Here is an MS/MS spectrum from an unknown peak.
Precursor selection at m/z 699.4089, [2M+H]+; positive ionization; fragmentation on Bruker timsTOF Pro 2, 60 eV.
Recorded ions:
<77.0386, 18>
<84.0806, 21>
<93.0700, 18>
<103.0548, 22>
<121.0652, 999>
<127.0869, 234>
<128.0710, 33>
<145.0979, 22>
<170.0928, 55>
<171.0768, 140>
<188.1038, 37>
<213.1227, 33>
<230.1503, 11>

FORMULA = C18H27N3O4
NAME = propan-2-yl 4-{[(4,5,6,7-tetrahydro-1-benzofuran-4-yl)carbamoyl]amino}piperidine-1-carboxylate
SMILES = CC(C)OC(=O)N1CCC(NC(=O)NC2CCCc3occc32)CC1
